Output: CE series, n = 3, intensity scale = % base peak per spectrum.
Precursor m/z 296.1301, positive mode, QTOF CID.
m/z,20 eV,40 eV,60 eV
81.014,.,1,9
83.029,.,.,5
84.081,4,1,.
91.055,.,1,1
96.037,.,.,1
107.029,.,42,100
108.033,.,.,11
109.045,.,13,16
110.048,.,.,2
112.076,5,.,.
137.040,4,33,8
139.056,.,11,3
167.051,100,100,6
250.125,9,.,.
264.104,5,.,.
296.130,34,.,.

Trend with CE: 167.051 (C9H8FO2+) dominant early, 107.029 (C7H4F+) dominant late.
What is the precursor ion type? [M+H]+. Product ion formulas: 167.051 C9H8FO2+, 139.056 C8H8FO+, 137.040 C8H6FO+, 109.045 C7H6F+, 107.029 C7H4F+. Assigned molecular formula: C15H18FNO4. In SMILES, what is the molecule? COCc1cc(C(=O)N2CCC(C)(C(=O)O)C2)ccc1F.
